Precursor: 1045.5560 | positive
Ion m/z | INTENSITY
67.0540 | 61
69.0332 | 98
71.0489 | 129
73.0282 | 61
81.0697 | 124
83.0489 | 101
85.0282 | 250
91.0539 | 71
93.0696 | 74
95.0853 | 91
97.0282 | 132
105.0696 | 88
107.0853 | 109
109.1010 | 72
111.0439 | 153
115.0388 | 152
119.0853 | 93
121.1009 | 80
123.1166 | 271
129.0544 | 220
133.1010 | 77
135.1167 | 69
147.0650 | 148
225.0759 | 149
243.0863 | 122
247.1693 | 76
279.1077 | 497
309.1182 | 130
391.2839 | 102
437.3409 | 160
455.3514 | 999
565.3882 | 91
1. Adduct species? [M+H]+
2. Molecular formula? C52H84O21
3. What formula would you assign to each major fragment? 455.3514 C30H47O3+; 437.3409 C30H45O2+; 279.1077 C11H19O8+; 147.0650 C6H11O4+; 129.0544 C6H9O3+; 115.0388 C5H7O3+; 111.0439 C6H7O2+; 85.0282 C4H5O2+
4. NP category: Terpenoids; Triterpenoids; Dammarane and Protostane triterpenoids
5. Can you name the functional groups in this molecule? alcohol, glycoside, steroid-type tetracycle
6. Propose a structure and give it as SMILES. CC(C)=CC1CC(C)(O)C2C3CCC4C5(C)CCC(OC6OCC(O)C(OC7OC(CO)C(O)C(O)C7OC7OCC(O)C(O)C7O)C6OC6OC(C)C(O)C(O)C6O)C(C)(C)C5CCC4(C)C34COC2(C4)O1
7. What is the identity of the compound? Jujuboside B
8. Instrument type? Orbitrap ID-X, MSn scans merged into one pseudo-MS2
9. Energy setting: merged NCE 15/20/40/60
